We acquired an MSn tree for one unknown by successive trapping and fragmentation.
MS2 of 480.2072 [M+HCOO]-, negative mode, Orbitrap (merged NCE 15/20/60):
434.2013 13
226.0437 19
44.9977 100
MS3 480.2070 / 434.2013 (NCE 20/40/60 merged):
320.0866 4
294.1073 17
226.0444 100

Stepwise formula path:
C25H30N5O3S-, minus CH2O2 gives C24H28N5OS-
{"formula": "C24H29N5OS", "name": "N-(1-METHYLPIPERIDIN-4-YL)-1-{5-PHENYL-[1,3]THIAZOLO[5,4-B]PYRIDIN-2-YL}PIPERIDINE-4-CARBOXAMIDE", "smiles": "CN1CCC(NC(=O)C2CCN(c3nc4ccc(-c5ccccc5)nc4s3)CC2)CC1"}
